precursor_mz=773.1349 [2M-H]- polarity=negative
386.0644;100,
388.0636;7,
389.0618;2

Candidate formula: C18H17N3O3S2. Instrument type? Bruker timsTOF Pro 2. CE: 40 eV. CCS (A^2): 285.6.
